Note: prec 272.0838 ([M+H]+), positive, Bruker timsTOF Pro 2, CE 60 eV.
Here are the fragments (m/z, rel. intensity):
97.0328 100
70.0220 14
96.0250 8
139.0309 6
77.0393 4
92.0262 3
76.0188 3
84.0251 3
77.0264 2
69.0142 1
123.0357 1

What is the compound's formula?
C14H10FN3O2
Structure, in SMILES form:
COc1cccc(-c2noc(-c3ccncc3F)n2)c1
